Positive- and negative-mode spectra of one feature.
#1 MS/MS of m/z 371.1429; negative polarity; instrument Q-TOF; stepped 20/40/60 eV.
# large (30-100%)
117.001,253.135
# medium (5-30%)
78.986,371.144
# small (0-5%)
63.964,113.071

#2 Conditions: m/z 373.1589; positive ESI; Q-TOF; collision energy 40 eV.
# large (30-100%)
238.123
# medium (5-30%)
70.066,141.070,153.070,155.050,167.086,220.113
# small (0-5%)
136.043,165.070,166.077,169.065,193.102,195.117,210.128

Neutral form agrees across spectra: 372.1502 from 371.1429 as [M-H]-; 372.1516 from 373.1589 as [M+H]+.
{"formula": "C20H24N2O3S", "fragments": "from the [M-H]- precursor, 253.135 C16H17N2O-; 117.001 C4H5O2S-; 78.986 CH3O2S-; 63.964 O2S-", "smiles": "O=C(NC1CCS(=O)(=O)C1)N1CCCC1Cc1cccc2ccccc12", "name": "N-(1,1-dioxo-1lambda6-thiolan-3-yl)-2-[(naphthalen-1-yl)methyl]pyrrolidine-1-carboxamide"}
